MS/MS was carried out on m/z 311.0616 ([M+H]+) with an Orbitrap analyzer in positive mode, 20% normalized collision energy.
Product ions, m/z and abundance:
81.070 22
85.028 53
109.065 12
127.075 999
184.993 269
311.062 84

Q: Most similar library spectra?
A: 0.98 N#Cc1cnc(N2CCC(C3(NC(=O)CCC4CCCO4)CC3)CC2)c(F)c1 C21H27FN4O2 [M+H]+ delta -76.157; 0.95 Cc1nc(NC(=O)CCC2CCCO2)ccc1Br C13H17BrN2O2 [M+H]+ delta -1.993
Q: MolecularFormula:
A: C14H15ClN2O2S
Q: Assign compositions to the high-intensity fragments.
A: 184.993 C7H6ClN2S+, 127.075 C7H11O2+, 85.028 C4H5O2+
Q: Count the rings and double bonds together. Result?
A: 8
Q: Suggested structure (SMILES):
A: O=C(CCC1CCCO1)Nc1nc2ccc(Cl)cc2s1
